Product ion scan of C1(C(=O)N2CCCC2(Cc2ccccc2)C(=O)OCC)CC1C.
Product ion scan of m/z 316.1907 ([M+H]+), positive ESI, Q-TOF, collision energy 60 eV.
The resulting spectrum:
(160.1126 100%) [C11H14N+] | (132.0812 29%) [C9H10N+] | (83.0492 14%) [C5H7O+] | (91.0545 13%) [C7H7+] | (130.0655 7%) [C9H8N+] | (115.0543 7%) [C9H7+] | (128.0621 4%) [C10H8+] | (82.0651 3%) [C5H8N+] | (119.0729 3%) [C8H9N+]
Ion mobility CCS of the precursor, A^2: 170.6
